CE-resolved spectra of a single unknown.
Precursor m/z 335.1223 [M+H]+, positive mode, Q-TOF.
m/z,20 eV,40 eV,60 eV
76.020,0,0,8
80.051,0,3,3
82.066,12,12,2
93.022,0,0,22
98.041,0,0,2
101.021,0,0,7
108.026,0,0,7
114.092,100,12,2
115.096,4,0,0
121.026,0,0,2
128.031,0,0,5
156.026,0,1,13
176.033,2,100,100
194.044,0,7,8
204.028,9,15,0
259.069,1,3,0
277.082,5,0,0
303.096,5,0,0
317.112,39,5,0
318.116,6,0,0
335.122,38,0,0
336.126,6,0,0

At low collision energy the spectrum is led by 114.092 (C6H12NO+); at high energy, 176.033 (C7H5F3NO+) takes over.
1. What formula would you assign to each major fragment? 317.112 C14H16F3N2O3+; 204.028 C8H5F3NO2+; 176.033 C7H5F3NO+; 114.092 C6H12NO+; 82.066 C5H8N+
2. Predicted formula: C14H17F3N2O4
3. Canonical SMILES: COC1CC(CO)N(C(=O)c2ccc(OCC(F)(F)F)cn2)C1
